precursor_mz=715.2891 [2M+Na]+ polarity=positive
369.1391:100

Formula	C19H20F2N2O2
Precursor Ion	C38H40F4N4NaO4+
Rdbe	10
Instrument	Bruker timsTOF Pro 2
Collision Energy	20 eV
Ccs	273.7
